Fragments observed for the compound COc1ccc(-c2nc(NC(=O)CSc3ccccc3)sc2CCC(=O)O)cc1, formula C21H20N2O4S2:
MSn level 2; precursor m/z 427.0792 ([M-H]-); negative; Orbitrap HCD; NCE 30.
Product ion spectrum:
strong (>30%): 191.0276 191.0525
medium (5-30%): 149.0060 166.0323 199.0869 235.0426 277.0645 427.0785
weak (<5%): 41.9980 57.9751 109.0111 233.0744 273.0700 355.0564
